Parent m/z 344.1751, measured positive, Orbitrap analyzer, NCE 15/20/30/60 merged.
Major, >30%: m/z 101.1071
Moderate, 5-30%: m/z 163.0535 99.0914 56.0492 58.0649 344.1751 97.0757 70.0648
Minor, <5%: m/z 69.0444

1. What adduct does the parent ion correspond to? [M+H]+
2. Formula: C14H25N5O3S
3. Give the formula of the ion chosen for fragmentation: C14H26N5O3S+
4. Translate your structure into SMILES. CN1CCN(S(=O)(=O)NC2CC(Cn3cccn3)CC2O)CC1
